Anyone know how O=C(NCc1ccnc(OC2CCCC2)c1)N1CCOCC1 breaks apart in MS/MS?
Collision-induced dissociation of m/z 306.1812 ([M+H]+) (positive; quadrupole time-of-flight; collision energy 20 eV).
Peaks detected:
(88.0757 81) C4H10NO+, (151.0507 95) C7H7N2O2+, (238.1194 999) C11H16N3O3+, (306.1814 28) C16H24N3O3+
